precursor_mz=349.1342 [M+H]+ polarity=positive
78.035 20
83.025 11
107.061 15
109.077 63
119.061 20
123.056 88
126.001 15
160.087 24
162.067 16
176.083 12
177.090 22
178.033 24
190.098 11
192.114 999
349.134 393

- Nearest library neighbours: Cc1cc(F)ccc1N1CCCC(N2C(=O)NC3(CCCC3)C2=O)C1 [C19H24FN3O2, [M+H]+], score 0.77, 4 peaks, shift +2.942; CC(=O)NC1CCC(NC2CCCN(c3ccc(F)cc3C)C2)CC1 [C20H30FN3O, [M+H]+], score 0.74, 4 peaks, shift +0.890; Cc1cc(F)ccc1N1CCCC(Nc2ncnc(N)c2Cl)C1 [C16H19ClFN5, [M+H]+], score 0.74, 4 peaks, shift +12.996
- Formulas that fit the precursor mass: C16H26ClO4P (+3.4 ppm), C16H20N4O3S (+3.8 ppm), C13H16N8O4 (-7.3 ppm); 85 CHNOPSFCl formulas within 10 ppm
- Write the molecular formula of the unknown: C16H20N4O3S
- Key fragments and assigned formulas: 192.114 C10H14N3O+, 123.056 C6H7N2O+
- Propose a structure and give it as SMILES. COC(=O)c1nc(C2CCCN2c2nc(C)cc(OC)n2)sc1C
- MS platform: Bruker timsTOF Pro 2
- CE: 20/40/60 eV combined
- CCS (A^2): 177.7
